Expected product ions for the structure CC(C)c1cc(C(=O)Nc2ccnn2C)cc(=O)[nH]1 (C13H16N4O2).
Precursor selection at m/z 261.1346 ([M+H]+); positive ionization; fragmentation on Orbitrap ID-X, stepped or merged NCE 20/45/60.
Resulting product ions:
- >30%: 261.1341
- 5-30%: 67.0539 70.0648 81.0696 91.0539 93.0696 95.0488 98.0710 99.0550 108.0805 136.0755 164.0705
- <5%: 65.0383 93.0569 124.0503 137.0834
